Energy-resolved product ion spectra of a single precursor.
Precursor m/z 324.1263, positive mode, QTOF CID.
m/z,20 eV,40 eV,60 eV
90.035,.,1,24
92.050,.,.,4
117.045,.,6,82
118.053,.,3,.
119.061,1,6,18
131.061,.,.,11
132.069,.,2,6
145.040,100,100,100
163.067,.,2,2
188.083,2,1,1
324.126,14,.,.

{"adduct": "[M+H]+", "fragments": "145.040 C8H5N2O+, 131.061 C8H7N2+, 119.061 C7H7N2+", "formula": "C17H14FN5O", "smiles": "N#Cc1c(F)cccc1NCCNC(=O)c1c[nH]c2ncccc12"}
